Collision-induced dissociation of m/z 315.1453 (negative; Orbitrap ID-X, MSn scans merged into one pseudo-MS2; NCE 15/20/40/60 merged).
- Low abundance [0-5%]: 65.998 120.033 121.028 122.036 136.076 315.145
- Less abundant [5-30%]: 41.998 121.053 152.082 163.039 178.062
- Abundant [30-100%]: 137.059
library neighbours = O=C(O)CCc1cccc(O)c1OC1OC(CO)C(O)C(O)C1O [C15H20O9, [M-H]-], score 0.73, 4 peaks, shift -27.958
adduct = [M-H]-
candidate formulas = C10H21N8O2P (+0.2 ppm), C16H20N4O3 (-3.0 ppm), C15H28Cl2F2 (-3.3 ppm), C9H25N4O6P (+4.4 ppm); 19 CHNOPSFCl formulas within 5 ppm
formula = C16H20N4O3
precursor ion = C16H19N4O3-
smiles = COc1ccc(NC(=O)Nc2c(C)nc(OC)nc2C)c(C)c1
name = 1-(4-methoxy-2-methylphenyl)-3-(2-methoxy-4,6-dimethylpyrimidin-5-yl)urea
